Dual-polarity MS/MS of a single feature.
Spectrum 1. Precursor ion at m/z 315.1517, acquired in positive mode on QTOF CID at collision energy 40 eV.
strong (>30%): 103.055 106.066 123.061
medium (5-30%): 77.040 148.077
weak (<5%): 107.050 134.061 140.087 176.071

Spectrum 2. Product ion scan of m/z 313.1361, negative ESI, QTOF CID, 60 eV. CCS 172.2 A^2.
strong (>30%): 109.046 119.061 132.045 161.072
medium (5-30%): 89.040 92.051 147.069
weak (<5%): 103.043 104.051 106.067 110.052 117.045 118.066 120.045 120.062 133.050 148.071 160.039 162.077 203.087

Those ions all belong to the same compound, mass 314.1444 from 315.1517 as [M+H]+, 314.1434 from 313.1361 as [M-H]-.
formula: C18H19FN2O2
fragments: from the [M+H]+ precursor, 123.061 C8H8F+
smiles: CC(=O)Nc1ccc(CC(=O)NCCc2cccc(F)c2)cc1
